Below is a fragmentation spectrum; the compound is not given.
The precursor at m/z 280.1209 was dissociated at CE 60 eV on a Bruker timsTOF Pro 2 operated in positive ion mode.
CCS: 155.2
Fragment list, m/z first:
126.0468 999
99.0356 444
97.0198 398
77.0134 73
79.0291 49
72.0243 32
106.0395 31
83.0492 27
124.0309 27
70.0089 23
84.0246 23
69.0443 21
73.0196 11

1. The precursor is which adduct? [M+H]+
2. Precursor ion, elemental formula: C12H15FN5O2+
3. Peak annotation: 126.0468 C5H5FN3+; 99.0356 C4H4FN2+; 97.0198 C4H2FN2+
4. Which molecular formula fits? C12H14FN5O2
5. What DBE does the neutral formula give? 8
6. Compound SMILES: C1COC(c2nc(C)no2)C1CNc1ncc(F)cn1
